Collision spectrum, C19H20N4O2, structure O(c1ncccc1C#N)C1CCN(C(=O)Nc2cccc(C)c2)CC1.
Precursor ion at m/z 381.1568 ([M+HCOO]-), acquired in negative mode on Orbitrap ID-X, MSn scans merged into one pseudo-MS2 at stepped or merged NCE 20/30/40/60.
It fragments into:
strong (>30%): 88.0193 [C6H2N-] 119.0249 [C6H3N2O-]
medium (5-30%): 41.9984 [CNO-] 44.9976 50.0035 [C3N-] 74.0035 [C5N-] 87.0114 [C6HN-] 91.0301 [C5H3N2-]
weak (<5%): 44.0140 [CH2NO-] 64.0192 [C4H2N-]
